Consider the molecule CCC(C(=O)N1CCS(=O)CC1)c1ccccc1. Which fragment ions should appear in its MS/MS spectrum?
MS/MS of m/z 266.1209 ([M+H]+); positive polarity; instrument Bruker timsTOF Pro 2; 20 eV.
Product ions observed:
m/z|Abund
91.0552|32
102.0379|2
119.0864|65
120.0487|100
266.1217|12
CCS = 158.9
